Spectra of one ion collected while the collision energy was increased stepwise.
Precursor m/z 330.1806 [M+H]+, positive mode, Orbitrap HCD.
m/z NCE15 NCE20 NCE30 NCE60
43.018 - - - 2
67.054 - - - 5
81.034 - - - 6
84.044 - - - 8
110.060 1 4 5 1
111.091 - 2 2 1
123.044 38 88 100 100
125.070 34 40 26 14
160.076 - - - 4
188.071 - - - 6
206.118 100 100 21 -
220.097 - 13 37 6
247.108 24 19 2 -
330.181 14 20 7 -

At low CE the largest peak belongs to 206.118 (C12H16NO2+); by high CE, 123.044 (C7H7O2+) is largest.
- For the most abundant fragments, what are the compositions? 220.097 C12H14NO3+; 206.118 C12H16NO2+; 125.070 C6H9N2O+; 123.044 C7H7O2+
- Which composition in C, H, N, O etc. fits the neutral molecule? C18H23N3O3
- Proposed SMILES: Cc1cc(OC2CCN(C(=O)c3cc(C)oc3C)CC2)nc(C)n1
